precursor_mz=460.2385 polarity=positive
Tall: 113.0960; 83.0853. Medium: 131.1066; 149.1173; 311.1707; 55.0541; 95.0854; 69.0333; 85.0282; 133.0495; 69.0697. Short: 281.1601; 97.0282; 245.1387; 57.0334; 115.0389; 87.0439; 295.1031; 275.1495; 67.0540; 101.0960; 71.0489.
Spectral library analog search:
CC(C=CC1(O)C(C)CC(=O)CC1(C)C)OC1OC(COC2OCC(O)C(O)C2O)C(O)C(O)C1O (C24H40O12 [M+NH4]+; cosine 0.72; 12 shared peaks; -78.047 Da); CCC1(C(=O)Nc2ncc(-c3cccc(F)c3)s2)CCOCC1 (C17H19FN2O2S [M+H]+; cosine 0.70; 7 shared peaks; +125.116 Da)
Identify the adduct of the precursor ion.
[M+NH4]+
Neutral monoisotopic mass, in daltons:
442.2050
Candidate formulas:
C16H36ClN6O2PS (0.0 ppm), C18H34O12 (-0.8 ppm), C20H37ClF2N2S2 (-1.8 ppm), C23H30N4O3S (+1.8 ppm), C15H34N6O5S2 (+3.3 ppm); 76 CHNOPSFCl formulas within 5 ppm
Which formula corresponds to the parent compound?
C18H34O12
Annotated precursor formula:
C18H38NO12+
Which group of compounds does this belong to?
Lipids and lipid-like molecules > Fatty Acyls > Fatty acyl glycosides
Which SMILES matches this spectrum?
CC(C)C(O)(CO)CCOC1OC(COC2OCC(O)(CO)C2O)C(O)C(O)C1O
Instrument:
Orbitrap ID-X
CE:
merged NCE 15/20/60
